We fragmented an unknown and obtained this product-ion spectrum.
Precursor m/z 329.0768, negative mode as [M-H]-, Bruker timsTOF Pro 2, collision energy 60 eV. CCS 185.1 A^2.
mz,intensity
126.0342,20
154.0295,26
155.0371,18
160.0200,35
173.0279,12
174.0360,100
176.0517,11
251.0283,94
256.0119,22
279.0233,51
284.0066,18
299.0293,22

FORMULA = C17H15FN2O2S
GROUPS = benzene ring, thiophene, pyrimidine, aryl fluoride
SMILES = CCOc1ccc(C=C(C)c2nc3sccc3c(=O)[nH]2)cc1F
